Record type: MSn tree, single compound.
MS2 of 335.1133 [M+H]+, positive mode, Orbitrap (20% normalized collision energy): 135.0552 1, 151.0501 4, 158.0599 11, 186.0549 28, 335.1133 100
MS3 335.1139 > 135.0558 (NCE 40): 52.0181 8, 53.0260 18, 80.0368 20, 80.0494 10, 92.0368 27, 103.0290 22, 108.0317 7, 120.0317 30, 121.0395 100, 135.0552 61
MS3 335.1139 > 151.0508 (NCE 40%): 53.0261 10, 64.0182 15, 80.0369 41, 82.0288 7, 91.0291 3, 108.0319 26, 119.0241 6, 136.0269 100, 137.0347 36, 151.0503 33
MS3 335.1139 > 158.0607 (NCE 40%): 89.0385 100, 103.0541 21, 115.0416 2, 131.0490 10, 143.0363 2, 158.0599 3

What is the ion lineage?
C18H15N4O3+ -(C8H7N3O2)-> C10H8NO+
Q: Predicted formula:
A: C18H14N4O3
Q: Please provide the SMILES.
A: COc1ccc(-c2noc(-c3cc4ccccc4c(=O)n3C)n2)cn1
